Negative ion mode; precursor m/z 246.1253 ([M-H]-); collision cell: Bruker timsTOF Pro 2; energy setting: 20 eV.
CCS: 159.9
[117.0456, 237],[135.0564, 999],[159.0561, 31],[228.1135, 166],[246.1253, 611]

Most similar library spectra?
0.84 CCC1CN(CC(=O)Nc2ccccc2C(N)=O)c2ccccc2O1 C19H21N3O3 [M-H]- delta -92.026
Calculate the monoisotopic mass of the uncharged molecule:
247.1321
Which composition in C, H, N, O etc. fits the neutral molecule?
C13H17N3O2
Determine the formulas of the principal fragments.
228.1135 C13H14N3O-, 159.0561 C9H7N2O-, 135.0564 C7H7N2O-, 117.0456 C7H5N2-
Parent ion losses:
H2O (water) to 228.1135
Double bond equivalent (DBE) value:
7
Compound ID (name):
2-[2-(1-aminocyclobutyl)acetamido]benzamide
What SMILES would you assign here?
NC(=O)c1ccccc1NC(=O)CC1(N)CCC1
